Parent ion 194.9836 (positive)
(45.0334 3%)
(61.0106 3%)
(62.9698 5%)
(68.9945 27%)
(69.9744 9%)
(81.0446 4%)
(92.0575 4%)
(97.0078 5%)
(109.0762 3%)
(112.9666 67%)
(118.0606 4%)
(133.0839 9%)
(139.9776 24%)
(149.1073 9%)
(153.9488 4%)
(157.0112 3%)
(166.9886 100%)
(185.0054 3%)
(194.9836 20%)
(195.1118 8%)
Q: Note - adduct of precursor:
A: [M+H-H2O]+
Q: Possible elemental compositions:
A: C5H3F3N2O2S (+0.7 ppm), C6H7F2O2PS (-1.7 ppm), C7H7ClF2OS (-2.5 ppm); 8 CHNOPSFCl formulas within 5 ppm
Q: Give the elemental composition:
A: C5H3F3N2O2S
Q: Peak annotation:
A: 166.9886 C4H2F3N2S+, 68.9945 CF3+
Q: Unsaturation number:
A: 4
Q: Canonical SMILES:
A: Nc1nc(C(=O)O)c(C(F)(F)F)s1
Q: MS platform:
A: Orbitrap ID-X, MSn scans merged into one pseudo-MS2
Q: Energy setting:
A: merged NCE 20/30/40/60
